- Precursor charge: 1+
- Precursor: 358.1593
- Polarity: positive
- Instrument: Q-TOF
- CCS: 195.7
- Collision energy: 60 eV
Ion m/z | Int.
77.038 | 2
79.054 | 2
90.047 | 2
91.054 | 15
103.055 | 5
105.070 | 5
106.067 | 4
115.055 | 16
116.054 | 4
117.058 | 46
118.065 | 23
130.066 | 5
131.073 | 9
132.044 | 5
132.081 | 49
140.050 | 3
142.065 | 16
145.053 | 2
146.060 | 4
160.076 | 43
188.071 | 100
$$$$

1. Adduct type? [M+H]+
2. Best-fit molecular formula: C19H23N3O2S
3. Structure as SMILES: CN1C(=O)CCc2cc(C(=O)Nc3nc(CC(C)(C)C)cs3)ccc21
